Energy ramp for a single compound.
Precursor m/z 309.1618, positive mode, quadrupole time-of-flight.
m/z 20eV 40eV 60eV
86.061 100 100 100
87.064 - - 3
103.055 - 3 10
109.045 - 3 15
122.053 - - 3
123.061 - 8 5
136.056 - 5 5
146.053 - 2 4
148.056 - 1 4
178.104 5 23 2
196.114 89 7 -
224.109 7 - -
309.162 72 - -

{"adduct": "[M+H]+", "fragments": "196.114 C11H15FNO+, 178.104 C11H13FN+, 109.045 C7H6F+, 86.061 C4H8NO+", "formula": "C16H21FN2O3", "name": "2-(4-fluorophenyl)-6-methyl-4-(morpholine-3-carbonyl)morpholine", "smiles": "CC1CN(C(=O)C2COCCN2)CC(c2ccc(F)cc2)O1"}
